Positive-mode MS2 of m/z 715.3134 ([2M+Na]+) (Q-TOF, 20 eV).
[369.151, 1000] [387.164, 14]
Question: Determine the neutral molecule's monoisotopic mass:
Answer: 346.1617
Question: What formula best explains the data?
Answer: C15H21F3N4O2
